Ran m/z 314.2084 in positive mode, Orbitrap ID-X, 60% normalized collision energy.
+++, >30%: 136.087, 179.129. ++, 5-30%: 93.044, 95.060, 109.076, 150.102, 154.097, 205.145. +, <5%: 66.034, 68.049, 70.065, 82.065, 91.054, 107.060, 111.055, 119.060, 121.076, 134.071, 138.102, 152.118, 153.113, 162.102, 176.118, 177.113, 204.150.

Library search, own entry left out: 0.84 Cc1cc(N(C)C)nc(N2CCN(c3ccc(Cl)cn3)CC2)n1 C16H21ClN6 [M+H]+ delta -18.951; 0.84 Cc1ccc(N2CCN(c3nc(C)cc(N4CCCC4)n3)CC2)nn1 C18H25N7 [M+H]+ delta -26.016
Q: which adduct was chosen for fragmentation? [M+H]+
Which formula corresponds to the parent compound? C16H23N7
Which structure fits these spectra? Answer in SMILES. Cc1cc(N(C)C)nc(N2CCN(c3nccnc3C)CC2)n1
